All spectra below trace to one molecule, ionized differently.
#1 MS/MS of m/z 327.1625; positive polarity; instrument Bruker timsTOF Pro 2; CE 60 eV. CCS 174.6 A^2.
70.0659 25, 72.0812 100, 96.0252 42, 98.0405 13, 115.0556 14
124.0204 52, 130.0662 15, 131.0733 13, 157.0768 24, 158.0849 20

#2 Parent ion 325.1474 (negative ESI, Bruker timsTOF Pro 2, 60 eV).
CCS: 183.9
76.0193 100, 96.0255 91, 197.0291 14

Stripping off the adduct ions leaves 326.1552 from 327.1625 as [M+H]+, 326.1547 from 325.1474 as [M-H]-.
Provide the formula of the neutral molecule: C18H19FN4O. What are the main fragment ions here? from the [M-H]- precursor, 96.0255 C5H3FN-, 76.0193 C5H2N-. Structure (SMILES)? CN(C)CCn1ccc2ccc(NC(=O)c3ccncc3F)cc21.
